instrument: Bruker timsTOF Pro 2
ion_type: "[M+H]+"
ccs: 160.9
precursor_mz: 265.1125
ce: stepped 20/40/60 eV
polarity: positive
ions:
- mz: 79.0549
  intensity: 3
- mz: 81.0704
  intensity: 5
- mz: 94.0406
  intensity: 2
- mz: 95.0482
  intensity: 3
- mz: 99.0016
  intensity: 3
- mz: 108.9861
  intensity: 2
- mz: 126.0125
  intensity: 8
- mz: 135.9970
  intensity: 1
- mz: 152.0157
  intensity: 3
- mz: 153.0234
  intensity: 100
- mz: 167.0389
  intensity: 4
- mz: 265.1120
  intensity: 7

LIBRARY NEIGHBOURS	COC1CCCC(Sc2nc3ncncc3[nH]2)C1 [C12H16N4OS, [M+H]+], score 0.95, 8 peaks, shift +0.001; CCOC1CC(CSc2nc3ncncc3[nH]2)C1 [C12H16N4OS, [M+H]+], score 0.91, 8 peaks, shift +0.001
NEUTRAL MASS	264.1045
FORMULA	C12H16N4OS
SMILES	C(OC)C1(CSc2nc3ncncc3[nH]2)CCC1
NAME	8-({[1-(methoxymethyl)cyclobutyl]methyl}sulfanyl)-7H-purine
